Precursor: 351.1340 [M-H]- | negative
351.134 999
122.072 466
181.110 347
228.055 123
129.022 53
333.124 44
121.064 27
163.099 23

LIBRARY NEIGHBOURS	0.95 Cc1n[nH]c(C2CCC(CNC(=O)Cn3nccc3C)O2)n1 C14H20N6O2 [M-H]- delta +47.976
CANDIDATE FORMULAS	C15H21ClN6O2 (-0.5 ppm), C13H25N2O7P (+3.8 ppm), C13H17F5N6 (-6.3 ppm); 73 CHNOPSFCl formulas within 10 ppm
FORMULA	C15H21ClN6O2
FRAGMENTS	333.124 C15H18ClN6O-; 228.055 C9H11ClN3O2-; 181.110 C8H13N4O-; 129.022 C5H6ClN2-; 122.072 C6H8N3-
SMILES	Cc1n[nH]c(C2CCC(CNC(=O)Cn3nc(C)c(Cl)c3C)O2)n1
INSTRUMENT	Bruker timsTOF Pro 2
COLLISION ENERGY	stepped 20/40/60 eV
CCS	185.6
